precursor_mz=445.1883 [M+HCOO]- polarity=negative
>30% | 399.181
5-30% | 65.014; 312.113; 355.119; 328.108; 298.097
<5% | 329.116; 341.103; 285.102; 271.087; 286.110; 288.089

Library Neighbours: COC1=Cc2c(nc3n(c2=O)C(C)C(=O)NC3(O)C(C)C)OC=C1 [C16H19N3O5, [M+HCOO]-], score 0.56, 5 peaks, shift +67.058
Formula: C24H24N4O2
Neutral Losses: CH2O2 (formic acid from the adduct) to 399.181
Rdbe: 15
Smiles: Cc1[nH]nc2c1C(c1cc(CO)cc(-c3ccccc3)c1)(C(C)C)C(C#N)=C(N)O2
Name: SHIN1
Instrument: Orbitrap ID-X
Collision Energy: merged NCE 15/20/60
